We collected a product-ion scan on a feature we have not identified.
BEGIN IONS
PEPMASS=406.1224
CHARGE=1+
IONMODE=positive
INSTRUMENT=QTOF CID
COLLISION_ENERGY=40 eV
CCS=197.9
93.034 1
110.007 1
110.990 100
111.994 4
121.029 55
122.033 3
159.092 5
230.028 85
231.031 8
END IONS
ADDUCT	[M+H]+
FORMULA	C22H19N3O3S
SMILES	O=C(Nc1ccccc1N1CCCC1=O)c1ccc(NC(=O)c2cccs2)cc1
